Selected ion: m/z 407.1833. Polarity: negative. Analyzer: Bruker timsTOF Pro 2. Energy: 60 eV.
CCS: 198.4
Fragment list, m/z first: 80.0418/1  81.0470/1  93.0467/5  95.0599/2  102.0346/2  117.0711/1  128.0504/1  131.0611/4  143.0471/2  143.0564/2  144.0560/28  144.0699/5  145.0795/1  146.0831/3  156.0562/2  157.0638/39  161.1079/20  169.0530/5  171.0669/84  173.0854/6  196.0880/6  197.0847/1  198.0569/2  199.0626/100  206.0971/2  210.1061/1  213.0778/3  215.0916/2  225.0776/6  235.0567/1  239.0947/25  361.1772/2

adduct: [M+HCOO]-
fragments: 239.0947 C13H11N4O-, 199.0626 C10H7N4O-, 171.0669 C9H7N4-, 161.1079 C10H13N2-, 144.0560 C8H6N3-
formula: C20H22N6O
rdbe: 13
smiles: Cn1nccc1C12CCC(C1)C2C(=O)NCc1cccc(-c2nnc[nH]2)c1
